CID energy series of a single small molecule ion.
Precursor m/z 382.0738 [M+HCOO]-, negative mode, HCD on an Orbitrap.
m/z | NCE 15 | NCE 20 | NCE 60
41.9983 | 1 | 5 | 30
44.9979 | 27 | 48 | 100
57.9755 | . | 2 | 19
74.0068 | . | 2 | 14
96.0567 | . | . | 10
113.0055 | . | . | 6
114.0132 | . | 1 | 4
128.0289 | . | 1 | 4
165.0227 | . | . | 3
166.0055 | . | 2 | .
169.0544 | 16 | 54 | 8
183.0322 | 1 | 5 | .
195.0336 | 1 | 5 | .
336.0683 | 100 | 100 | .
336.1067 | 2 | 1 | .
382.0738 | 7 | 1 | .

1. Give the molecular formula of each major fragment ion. 336.0683 C14H15ClN5OS-, 169.0544 C8H10ClN2-, 41.9983 CNO-
2. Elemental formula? C14H16ClN5OS
3. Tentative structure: Cc1nnc(N2CC(NC(=O)NCc3ccc(Cl)cc3)C2)s1
4. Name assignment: 1-[(4-Chlorophenyl)methyl]-3-[1-(5-methyl-1,3,4-thiadiazol-2-yl)azetidin-3-yl]urea
